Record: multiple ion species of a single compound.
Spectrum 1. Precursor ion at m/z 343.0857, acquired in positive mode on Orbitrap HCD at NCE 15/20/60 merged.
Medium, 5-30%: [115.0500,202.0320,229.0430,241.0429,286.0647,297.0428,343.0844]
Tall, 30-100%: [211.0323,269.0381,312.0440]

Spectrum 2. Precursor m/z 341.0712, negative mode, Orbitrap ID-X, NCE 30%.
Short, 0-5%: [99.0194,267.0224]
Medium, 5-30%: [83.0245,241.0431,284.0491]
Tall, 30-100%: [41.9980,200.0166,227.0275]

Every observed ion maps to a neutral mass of 342.0784 from 343.0857 as [M+H]+, 342.0785 from 341.0712 as [M-H]-.
1. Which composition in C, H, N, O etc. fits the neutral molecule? C16H14N4O3S
2. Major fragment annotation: from the [M-H]- precursor, 284.0491 C14H10N3O2S-, 241.0431 C13H9N2OS-, 227.0275 C12H7N2OS-, 83.0245 C3H3N2O-, 41.9980 CNO-
3. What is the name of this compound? N-(methylcarbamoyl)-2-(4-oxo-6-phenylthieno[2,3-d]pyrimidin-3-yl)acetamide
4. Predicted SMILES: CNC(=O)NC(=O)Cn1cnc2sc(-c3ccccc3)cc2c1=O
